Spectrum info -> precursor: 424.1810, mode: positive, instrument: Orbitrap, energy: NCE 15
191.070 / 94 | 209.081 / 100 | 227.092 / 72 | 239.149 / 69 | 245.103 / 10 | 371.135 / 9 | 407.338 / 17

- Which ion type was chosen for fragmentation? [M+NH4]+
- What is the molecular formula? C17H26O11
- Assign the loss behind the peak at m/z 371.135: H7NO2
- Identify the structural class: Lipids and lipid-like molecules > Prenol lipids > Terpene glycosides
- SMILES: OC1C(OC2OC=C(C(=O)OC)C3C(O)CC(C)(O)C23)OC(CO)C(O)C1O
- Best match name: Shanzhiside methyl ester
- Producer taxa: Barleria lupulina, Lamium amplexicaule, Phlomoides rotata, Phlomoides tuberosa and 34 more
